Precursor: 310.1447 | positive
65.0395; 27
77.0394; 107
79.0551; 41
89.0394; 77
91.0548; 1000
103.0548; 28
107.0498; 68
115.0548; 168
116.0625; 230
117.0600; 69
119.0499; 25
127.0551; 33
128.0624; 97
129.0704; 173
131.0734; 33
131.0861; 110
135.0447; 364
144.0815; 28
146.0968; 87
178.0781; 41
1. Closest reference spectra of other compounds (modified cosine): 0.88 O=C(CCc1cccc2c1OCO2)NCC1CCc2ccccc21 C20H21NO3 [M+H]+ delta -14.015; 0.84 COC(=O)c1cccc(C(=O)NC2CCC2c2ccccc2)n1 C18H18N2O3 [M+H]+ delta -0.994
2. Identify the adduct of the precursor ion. [M+H]+
3. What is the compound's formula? C19H19NO3
4. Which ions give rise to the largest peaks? 135.0447 C8H7O2+, 116.0625 C9H8+, 91.0548 C7H7+
5. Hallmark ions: 91.0548 = benzyl/tropylium; 77.0394 = phenyl
6. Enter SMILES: CC1Cc2ccccc2CN1C(=O)Cc1cccc(C(=O)O)c1
7. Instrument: Bruker timsTOF Pro 2
8. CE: 60 eV
9. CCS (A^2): 177.2
